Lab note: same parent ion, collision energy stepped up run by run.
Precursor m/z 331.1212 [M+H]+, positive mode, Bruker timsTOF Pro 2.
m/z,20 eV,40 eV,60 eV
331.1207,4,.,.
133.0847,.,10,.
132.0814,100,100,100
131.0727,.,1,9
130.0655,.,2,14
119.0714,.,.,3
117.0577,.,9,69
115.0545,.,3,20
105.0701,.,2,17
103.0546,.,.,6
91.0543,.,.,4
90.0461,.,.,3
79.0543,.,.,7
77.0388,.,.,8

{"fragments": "132.0814 C9H10N+; 130.0655 C9H8N+; 117.0577 C8H7N+; 115.0545 C9H7+; 105.0701 C8H9+", "formula": "C18H19ClN2O2", "smiles": "C(=O)(CN1CCc2ccccc21)Nc1cc(C)c(Cl)cc1OC"}
